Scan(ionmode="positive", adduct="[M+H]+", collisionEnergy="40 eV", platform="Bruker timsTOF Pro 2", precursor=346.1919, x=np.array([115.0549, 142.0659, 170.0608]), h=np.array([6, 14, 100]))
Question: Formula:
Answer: C22H23N3O
Question: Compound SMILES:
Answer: Cc1ccc2cccc(C(=O)N3CCC(Cc4ccccn4)CC3)c2n1
